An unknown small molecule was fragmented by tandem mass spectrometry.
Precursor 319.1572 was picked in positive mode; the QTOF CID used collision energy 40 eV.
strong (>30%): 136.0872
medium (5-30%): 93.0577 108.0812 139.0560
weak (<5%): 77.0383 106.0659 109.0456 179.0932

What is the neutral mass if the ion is [M+H]+? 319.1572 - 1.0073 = 318.1499 Da.
Tolerance 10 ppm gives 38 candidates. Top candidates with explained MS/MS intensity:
C9H19FN10S +0.1 ppm, 100%
C13H20F2N4O3 -1.3 ppm, 100%
C16H19FN4O2 +2.3 ppm, 100%
Coverage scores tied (C16H19FN4O2, C9H19FN10S); formula set to C16H19FN4O2 (+2.3 ppm, RDBE 9).
With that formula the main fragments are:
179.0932 C8H11N4O+, loss of C8H9FO
139.0560 C8H8FO+, loss of C8H12N4O
136.0872 C7H10N3+, loss of C9H10FNO2
109.0456 C7H6F+, loss of C9H14N4O2; fluorobenzyl
77.0383 C6H5+, loss of C10H15FN4O2; phenyl
Q: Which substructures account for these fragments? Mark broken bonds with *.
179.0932 *C(=O)NC1CCc2nnn(C)c2C1
139.0560 *Cc1cc(F)ccc1OC
136.0872 *C1CCc2nnn(C)c2C1
109.0456 *Cc1cc(F)ccc1*
Structure: COc1ccc(F)cc1CC(=O)NC1CCc2nnn(C)c2C1 (C16H19FN4O2).
